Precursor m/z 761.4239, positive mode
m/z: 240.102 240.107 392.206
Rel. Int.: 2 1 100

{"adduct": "[2M+Na]+", "neutral_mass": "369.2165", "formula": "C20H27N5O2", "smiles": "Cc1nc2n(n1)CC(NCc1ccccc1OCC(=O)NCC1CC1)CC2", "instrument": "Bruker timsTOF Pro 2", "collision_energy": "60 eV", "ccs": "274.2"}
